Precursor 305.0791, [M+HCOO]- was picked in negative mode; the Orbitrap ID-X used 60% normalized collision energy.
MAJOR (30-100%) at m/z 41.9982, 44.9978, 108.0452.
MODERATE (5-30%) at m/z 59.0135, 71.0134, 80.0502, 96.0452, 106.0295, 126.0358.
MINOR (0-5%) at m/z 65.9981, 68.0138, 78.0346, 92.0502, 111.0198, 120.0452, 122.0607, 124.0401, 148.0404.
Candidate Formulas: C10H13FN2O5 (+0.2 ppm), C7H18Cl2N4O2 (+0.8 ppm), C6H18ClN4O3P (+1.5 ppm), C10H19ClF2OS (-1.6 ppm); 15 CHNOPSFCl formulas within 5 ppm
Formula: C10H13FN2O5
Precursor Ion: C11H14FN2O7-
Fragments: 111.0198 C4H3N2O2-, 71.0134 C3H3O2-, 59.0135 C2H3O2-, 41.9982 CNO-
Class: Pyrimidine 2-deoxyribonucleosides
Smiles: CC1(F)C(O)C(CO)OC1n1ccc(=O)[nH]c1=O
